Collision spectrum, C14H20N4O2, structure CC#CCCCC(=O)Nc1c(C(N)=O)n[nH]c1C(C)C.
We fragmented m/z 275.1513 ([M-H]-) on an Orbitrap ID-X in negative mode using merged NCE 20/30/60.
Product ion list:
41.998(90) "CNO-" | 81.033(4) "C3H3N3-" | 108.020(3) "C4H2N3O-" | 124.087(13) "C6H10N3-" | 133.015(2) "C5HN4O-" | 149.083(2) "C7H9N4-" | 150.067(44) "C7H8N3O-" | 167.093(86) "C7H11N4O-" | 178.098(2) "C9H12N3O-" | 232.145(74) "C13H18N3O-" | 257.140(39) "C14H17N4O-" | 275.151(100) "C14H19N4O2-"
